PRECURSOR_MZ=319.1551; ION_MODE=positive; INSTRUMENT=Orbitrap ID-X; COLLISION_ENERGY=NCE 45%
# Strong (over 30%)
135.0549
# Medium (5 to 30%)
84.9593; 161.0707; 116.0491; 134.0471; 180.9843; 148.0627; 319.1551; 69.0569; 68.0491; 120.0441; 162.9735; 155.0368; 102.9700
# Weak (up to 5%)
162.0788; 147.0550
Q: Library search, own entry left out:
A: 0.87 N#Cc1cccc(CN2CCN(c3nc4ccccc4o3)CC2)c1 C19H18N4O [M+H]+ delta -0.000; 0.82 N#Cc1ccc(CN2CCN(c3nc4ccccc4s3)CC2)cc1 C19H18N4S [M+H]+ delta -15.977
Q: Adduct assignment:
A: [M+H]+
Q: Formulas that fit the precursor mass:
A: C19H18N4O (-0.7 ppm), C11H20ClFN8 (-1.7 ppm), C9H24FN4O5P (+3.1 ppm); 21 CHNOPSFCl formulas within 5 ppm
Q: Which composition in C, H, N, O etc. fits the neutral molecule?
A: C19H18N4O
Q: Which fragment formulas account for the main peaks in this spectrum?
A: 161.0707 C9H9N2O+; 116.0491 C8H6N+
Q: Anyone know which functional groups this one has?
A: urea; benzene ring; indole
Q: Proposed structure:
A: O=C(NCCn1ccc2ccccc21)Nc1c[nH]c2ccccc12
